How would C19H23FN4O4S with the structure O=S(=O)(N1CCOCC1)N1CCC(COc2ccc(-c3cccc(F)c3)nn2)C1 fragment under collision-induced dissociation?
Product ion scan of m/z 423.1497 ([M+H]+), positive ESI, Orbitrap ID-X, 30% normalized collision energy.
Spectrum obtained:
67.054 62 C5H7+
82.065 115 C5H8N+
84.044 783 C4H6NO+
84.080 92 C5H10N+
86.060 108 C4H8NO+
86.096 67 C5H12N+
146.027 54 C5H8NO2S+
148.042 80 C5H10NO2S+
179.048 999 C5H11N2O3S+
191.062 45 C10H8FN2O+
233.096 680 C9H17N2O3S+
336.081 159 C15H15FN3O3S+
